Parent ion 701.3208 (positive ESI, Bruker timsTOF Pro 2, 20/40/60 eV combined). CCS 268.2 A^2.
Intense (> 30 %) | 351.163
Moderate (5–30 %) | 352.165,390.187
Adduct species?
[2M+H]+
Formula:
C17H20F2N4O2
What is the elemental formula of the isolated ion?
C34H41F4N8O4+
Top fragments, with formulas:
351.163 C17H21F2N4O2+
Functional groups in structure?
amide, pyridine
Write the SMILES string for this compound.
O=C(c1ccc2nnc(C(F)F)n2c1)N1CCOCC2(CCCC2)C1
